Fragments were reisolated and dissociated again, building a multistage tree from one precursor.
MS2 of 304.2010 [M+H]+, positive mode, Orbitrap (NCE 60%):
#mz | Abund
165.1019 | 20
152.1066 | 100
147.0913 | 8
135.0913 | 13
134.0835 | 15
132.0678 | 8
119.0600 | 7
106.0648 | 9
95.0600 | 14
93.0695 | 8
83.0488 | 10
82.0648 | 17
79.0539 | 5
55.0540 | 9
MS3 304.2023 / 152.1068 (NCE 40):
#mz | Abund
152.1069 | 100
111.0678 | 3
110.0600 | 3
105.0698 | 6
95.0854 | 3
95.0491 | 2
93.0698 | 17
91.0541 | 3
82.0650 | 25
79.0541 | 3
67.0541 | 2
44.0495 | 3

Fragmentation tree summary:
C17H26N3O2+, minus C8H12N2O gives C9H14NO+
FORMULA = C17H25N3O2
SMILES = Cn1nccc1C1OCCC1CN1CC2CC3CC2C1C3O
